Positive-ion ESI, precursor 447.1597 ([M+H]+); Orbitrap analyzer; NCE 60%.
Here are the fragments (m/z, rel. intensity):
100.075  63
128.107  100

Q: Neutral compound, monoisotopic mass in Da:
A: 446.1521
Q: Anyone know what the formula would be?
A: C22H24ClFN4O3
Q: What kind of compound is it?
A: Diazanaphthalenes / Benzodiazines
Q: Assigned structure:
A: COc1cc2ncnc(Nc3ccc(F)c(Cl)c3)c2cc1OCCCN1CCOCC1
Q: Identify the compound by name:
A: Gefitinib
